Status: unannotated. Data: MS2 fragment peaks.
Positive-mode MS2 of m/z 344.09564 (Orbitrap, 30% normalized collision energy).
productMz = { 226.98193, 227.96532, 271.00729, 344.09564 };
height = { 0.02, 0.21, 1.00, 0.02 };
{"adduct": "[M+H]+", "neutral_mass": "343.0895", "precursor_ion": "C14H23BrN3O2+", "fragments": "271.00729 C10H12BrN2O2+, 227.96532 C8H7BrNO2+", "neutral_losses": "C4H11N (diethylamine) to 271.00729", "formula": "C14H22BrN3O2", "rdbe": "5", "class": "Aminophenyl ethers", "groups": "amide; methoxy; tertiary amine; aniline nitrogen; benzene ring; aryl bromide", "smiles": "CCN(CC)CCNC(=O)c1cc(Br)c(N)cc1OC", "name": "bromopride"}
